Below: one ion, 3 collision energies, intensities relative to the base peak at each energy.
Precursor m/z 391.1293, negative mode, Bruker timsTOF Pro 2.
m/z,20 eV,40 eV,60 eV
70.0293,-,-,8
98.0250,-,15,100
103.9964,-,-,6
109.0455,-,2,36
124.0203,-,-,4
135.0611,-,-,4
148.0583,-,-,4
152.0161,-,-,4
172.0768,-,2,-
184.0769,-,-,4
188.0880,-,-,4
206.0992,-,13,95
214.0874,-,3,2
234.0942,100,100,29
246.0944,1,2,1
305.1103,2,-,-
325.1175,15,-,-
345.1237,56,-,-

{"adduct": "[M+HCOO]-", "fragments": "345.1237 C16H17F4N2O2-; 325.1175 C16H16F3N2O2-; 206.0992 C12H13FNO-; 109.0455 C7H6F-; 98.0250 C4H4NO2-", "formula": "C16H18F4N2O2", "smiles": "O=C1CC(C(=O)NCCCc2cccc(F)c2)CN1CC(F)(F)F"}
